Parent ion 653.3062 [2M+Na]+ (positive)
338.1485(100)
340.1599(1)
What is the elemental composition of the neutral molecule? C17H21N3O3
Can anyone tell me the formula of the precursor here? C34H42N6NaO6+
Which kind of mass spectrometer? Bruker timsTOF Pro 2
Collision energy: 40 eV
Collision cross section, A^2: 259.5
